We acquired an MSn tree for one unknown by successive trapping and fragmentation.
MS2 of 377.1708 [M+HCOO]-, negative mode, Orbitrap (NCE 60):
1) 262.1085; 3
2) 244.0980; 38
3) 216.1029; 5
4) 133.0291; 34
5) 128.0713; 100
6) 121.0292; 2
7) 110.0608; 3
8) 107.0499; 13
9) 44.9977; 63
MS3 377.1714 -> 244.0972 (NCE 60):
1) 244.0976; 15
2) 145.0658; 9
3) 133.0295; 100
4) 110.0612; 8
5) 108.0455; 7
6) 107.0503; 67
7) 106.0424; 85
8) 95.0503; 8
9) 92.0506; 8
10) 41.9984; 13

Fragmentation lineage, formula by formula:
C19H25N2O6- -(C5H11NO3)-> C14H14NO3-
FORMULA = C18H24N2O4
SMILES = O=C(Cc1cccc(O)c1)N1CCC(C(=O)N2CCOCC2)CC1
